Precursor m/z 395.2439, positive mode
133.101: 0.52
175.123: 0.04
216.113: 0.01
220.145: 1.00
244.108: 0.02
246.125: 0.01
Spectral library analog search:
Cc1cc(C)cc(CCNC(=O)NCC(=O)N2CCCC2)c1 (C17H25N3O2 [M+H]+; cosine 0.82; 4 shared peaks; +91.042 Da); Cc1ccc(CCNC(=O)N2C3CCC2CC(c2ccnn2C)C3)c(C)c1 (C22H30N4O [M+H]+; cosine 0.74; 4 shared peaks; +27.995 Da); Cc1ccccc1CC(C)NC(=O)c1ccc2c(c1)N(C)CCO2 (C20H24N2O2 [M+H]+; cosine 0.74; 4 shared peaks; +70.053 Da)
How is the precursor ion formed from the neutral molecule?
[M+H]+
Mass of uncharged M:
394.2369
Neutral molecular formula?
C23H30N4O2
Which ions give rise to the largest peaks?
220.145 C12H18N3O+; 175.123 C11H15N2+; 133.101 C10H13+
Groups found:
amide, tertiary amine, urea, benzene ring, piperazine
Translate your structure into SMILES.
Cc1cc(C)c(CNC(=O)N2CCN(C(C(N)=O)c3ccccc3)CC2)c(C)c1
Instrument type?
Orbitrap ID-X
Collision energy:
20% (normalized)
